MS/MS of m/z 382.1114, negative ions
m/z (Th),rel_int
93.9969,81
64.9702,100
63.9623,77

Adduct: [M-H]-
Neutral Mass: 383.1183
Formula: C16H22ClN5O2S
Fragments: 93.9969 CH4NO2S-; 64.9702 HO2S-; 63.9623 O2S-
Groups: tertiary amine, sulfonamide, benzene ring, piperidine, aryl chloride
Smiles: n1nc(-c2ccc(Cl)cc2)n(C)c1CN1CCC(S(=O)(=O)NC)CC1
Instrument: Orbitrap ID-X
Collision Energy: NCE 60
